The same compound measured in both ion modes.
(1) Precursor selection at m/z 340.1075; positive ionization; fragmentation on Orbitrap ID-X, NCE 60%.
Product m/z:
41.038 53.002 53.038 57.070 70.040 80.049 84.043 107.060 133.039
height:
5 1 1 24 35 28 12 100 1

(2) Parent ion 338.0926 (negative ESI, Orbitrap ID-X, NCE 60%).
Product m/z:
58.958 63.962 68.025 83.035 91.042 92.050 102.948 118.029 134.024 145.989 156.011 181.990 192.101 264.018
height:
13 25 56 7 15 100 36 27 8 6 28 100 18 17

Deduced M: 339.1002 from 340.1075 as [M+H]+; 339.0999 from 338.0926 as [M-H]-.
1. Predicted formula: C13H17N5O4S
2. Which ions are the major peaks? from the [M+H]+ precursor, 84.043 C2H4N4+, 70.040 C2H4N3+, 57.070 C4H9+, 41.038 C3H5+
3. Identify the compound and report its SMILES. CCCCOC(=O)Nc1ccc(S(=O)(=O)Nn2cnnc2)cc1
